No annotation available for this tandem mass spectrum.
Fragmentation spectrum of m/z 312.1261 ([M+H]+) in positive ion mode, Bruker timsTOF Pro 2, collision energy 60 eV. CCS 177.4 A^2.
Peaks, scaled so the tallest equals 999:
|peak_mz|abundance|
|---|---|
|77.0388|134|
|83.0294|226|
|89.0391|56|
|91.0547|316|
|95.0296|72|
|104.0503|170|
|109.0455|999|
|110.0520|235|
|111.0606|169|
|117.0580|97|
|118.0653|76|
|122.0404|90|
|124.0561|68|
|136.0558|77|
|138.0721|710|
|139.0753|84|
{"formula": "C16H14FN5O", "groups": "amide, benzene ring, aryl fluoride", "smiles": "Cc1ccc(F)cc1NC(=O)Cn1nnc(-c2ccccc2)n1"}
